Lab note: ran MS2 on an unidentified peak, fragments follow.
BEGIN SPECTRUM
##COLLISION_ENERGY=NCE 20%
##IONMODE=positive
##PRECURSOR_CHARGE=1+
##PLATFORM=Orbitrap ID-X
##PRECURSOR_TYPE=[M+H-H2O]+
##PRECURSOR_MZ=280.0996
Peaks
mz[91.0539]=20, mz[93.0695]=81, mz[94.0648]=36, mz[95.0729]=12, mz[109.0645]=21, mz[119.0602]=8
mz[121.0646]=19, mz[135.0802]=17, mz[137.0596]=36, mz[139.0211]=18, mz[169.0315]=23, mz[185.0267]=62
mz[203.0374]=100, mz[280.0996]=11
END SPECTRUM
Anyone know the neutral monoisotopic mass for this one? 297.1035. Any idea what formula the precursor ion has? C14H18NO3S+. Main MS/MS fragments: 185.0267 C8H9O3S+, 169.0315 C8H9O2S+, 139.0211 C7H7OS+, 121.0646 C8H9O+, 109.0645 C7H9O+, 94.0648 C6H8N+, 93.0695 C7H9+, 91.0539 C7H7+. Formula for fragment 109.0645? C7H9O+. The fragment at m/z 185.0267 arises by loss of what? C6H9N. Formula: C14H19NO4S. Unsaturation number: 6. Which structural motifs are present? alcohol, methoxy, sulfonamide, benzene ring. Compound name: 3-cyclopropyl-1-(2-methoxy-5-methylbenzenesulfonyl)azetidin-3-ol. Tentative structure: COc1ccc(C)cc1S(=O)(=O)N1CC(O)(C2CC2)C1.
